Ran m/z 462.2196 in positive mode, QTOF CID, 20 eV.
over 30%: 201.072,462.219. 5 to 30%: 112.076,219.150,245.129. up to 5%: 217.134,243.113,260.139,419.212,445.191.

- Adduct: [M+H]+
- Proposed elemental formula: C27H28FN3O3
- What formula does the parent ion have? C27H29FN3O3+
- double_bond_equivalents: 15
- Identify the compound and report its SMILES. O=C(NCc1ccccc1)C1CCN(C(=O)NCc2ccccc2Oc2ccc(F)cc2)CC1
